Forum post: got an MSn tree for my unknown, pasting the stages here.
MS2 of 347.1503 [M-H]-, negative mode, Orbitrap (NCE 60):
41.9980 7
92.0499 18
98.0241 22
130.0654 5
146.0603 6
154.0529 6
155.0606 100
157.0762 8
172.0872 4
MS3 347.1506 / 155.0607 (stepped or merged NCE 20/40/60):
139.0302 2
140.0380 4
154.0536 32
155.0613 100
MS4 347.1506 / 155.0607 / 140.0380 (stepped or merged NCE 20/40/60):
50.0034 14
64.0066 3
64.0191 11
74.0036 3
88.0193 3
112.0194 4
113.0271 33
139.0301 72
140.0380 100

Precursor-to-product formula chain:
C20H19N4O2-, minus C10H12N2O2 gives C10H7N2-, minus CH3 gives C9H4N2-
1. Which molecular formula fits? C20H20N4O2
2. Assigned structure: Cc1[nH]c2ccccc2c1C=NNC(=O)CCC(=O)Nc1ccccc1
